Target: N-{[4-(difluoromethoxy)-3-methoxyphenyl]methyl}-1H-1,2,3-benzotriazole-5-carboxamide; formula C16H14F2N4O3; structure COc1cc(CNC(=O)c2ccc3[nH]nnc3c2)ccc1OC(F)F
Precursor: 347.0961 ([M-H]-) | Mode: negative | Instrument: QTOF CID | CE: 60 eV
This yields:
S (>30%): 117.0335
M (5-30%): 89.0267; 90.0353; 136.0400
W (<5%): 88.0193; 118.0294; 138.0359; 166.0306
CCS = 185.0
